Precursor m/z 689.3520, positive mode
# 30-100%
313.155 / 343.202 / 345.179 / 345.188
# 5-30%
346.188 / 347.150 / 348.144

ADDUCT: [2M+H]+
FORMULA: C19H24N2O4
SMILES: O=C(NCC(CC)(CC)OC)c1cccc(NC(=O)c2ccco2)c1
INSTRUMENT: Bruker timsTOF Pro 2
COLLISION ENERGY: 20 eV
CCS: 252.1
